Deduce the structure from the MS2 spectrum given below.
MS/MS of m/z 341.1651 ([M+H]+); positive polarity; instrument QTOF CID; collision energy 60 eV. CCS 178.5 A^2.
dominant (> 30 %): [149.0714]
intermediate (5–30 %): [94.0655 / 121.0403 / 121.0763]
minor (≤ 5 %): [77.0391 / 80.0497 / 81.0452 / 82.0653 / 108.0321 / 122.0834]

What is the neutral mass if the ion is [M+H]+? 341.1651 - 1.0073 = 340.1578 Da.
46 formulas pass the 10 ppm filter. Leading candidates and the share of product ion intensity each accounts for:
C15H22ClFN6 -0.1 ppm, 100%
C23H20N2O +0.8 ppm, 100%
C15H24N4O3S +2.7 ppm, 100%
C12H20N8O4 -8.6 ppm, 100%
Product-ion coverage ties C15H24N4O3S with C23H20N2O; formula assigned as C15H24N4O3S (+2.7 ppm, RDBE 6).
Main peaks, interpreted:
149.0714 C8H9N2O+, loss of C7H16N2O2S
121.0763 C7H9N2+, loss of C8H16N2O3S
121.0403 C6H5N2O+, loss of C9H20N2O2S
108.0321 C5H4N2O+, loss of C10H21N2O2S
94.0655 C6H8N+, loss of C9H17N3O3S
82.0653 C5H8N+, loss of C10H17N3O3S
81.0452 C4H5N2+, loss of C11H20N2O3S
Substructures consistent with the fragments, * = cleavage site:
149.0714 *C(=O)c1cnn2c1CCCC2
121.0763 *c1cnn2c1CCCC2
94.0655 *CC1CCN(*)CC1
82.0653 *C1CCN(*)CC1
Candidate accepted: CS(=O)(=O)NCC1CCN(C(=O)c2cnn3c2CCCC3)CC1, C15H24N4O3S.
